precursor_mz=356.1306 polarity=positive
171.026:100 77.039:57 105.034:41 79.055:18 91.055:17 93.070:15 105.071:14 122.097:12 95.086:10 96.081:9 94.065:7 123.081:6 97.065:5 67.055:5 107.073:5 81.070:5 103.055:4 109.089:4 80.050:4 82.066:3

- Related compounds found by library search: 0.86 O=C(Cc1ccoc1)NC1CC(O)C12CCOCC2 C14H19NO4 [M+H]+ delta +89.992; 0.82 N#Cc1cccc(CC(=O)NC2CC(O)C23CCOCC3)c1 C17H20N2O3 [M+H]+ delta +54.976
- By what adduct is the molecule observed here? [M+H]+
- If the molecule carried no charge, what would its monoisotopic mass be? 355.1231
- Neutral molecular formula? C17H19F2NO5
- Product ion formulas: 171.026 C8H5F2O2+, 105.034 C7H5O+, 91.055 C7H7+, 79.055 C6H7+, 77.039 C6H5+
- Name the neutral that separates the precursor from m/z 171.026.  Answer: C9H15NO3
- Any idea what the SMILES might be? C1C(O)C2(CCOCC2)C1NC(=O)Cc1ccc2c(c1)OC(F)(F)O2
- Chemical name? 2-(2,2-difluoro-1,3-dioxaindan-5-yl)-N-[(1R,3R)-3-hydroxy-7-oxaspiro[3.5]nonan-1-yl]acetamide
- Instrument: Bruker timsTOF Pro 2
- Collision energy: 60 eV
- CCS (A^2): 178.7
